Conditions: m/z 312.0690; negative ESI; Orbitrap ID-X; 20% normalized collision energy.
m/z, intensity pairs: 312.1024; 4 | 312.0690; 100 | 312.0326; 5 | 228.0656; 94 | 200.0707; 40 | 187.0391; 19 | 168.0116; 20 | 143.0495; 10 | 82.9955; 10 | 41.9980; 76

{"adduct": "[M-H]-", "formula": "C17H15NO3S", "name": "N-{2-[4-(furan-2-yl)phenyl]-2-hydroxyethyl}thiophene-2-carboxamide", "smiles": "O=C(NCC(O)c1ccc(-c2ccco2)cc1)c1cccs1"}
